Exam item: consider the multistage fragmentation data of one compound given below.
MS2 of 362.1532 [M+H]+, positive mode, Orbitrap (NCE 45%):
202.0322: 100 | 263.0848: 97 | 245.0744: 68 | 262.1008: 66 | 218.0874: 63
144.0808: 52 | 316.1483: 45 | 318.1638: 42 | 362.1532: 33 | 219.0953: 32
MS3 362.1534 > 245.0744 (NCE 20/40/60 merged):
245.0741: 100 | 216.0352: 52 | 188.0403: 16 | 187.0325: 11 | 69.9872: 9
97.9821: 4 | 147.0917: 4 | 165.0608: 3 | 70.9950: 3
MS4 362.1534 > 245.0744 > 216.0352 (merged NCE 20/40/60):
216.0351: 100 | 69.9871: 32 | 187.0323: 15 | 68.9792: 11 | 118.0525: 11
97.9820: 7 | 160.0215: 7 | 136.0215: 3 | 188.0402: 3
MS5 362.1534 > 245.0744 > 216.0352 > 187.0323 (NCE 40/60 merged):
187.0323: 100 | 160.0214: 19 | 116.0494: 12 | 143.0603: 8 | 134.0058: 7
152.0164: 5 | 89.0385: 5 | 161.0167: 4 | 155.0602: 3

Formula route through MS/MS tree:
C18H24N3O3S+ -(C5H11NO2)-> C13H13N2OS+ -(C2H5)-> C11H8N2OS+ -(CHO)-> C10H7N2S+
{"formula": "C18H23N3O3S", "smiles": "CCCc1cc(-c2nc(CC(=O)NC(C(=O)O)C(C)C)cs2)ccn1"}
